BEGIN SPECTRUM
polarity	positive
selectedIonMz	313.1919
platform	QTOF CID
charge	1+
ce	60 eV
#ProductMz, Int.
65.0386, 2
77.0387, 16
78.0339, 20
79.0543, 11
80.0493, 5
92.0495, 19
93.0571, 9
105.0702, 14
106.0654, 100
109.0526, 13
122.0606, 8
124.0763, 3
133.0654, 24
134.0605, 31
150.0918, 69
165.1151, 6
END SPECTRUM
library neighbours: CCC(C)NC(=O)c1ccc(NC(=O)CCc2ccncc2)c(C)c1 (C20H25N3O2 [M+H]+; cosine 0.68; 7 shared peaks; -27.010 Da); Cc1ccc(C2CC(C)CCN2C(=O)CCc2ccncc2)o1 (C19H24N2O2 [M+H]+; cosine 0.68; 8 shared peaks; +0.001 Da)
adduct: [M+H]+
formula: C19H24N2O2
precursor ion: C19H25N2O2+
fragments: 150.0918 C9H12NO+, 134.0605 C8H8NO+, 106.0654 C7H8N+, 92.0495 C6H6N+, 78.0339 C5H4N+
diagnostic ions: 77.0387 = phenyl
groups: amide, methoxy, benzene ring, pyridine
smiles: COc1ccc(C(C)(C)C)cc1NC(=O)CCc1cccnc1
